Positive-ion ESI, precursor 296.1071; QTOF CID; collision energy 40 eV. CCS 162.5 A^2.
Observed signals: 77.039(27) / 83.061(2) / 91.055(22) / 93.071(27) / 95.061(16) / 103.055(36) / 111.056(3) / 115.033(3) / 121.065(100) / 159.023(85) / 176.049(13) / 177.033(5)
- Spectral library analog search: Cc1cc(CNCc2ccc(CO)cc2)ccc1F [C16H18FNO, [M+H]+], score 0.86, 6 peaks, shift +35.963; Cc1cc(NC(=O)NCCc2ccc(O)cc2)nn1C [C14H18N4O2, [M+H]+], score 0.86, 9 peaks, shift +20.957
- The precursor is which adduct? [M+H]+
- How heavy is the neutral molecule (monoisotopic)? 295.0991
- Formulas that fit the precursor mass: C13H15ClFN5 (-0.6 ppm), C13H17N3O3S (+2.6 ppm), C11H19F2N3S2 (+3.3 ppm), C12H22ClNO3S (-3.6 ppm), C11H14FN7S (-5.8 ppm); 34 CHNOPSFCl formulas within 10 ppm
- State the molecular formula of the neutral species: C13H17N3O3S
- Name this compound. N-[(1R)-1-(3-hydroxyphenyl)ethyl]-1,2-dimethyl-1H-imidazole-4-sulfonamide
- Output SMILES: Cc1nc(S(=O)(=O)NC(C)c2cccc(O)c2)cn1C
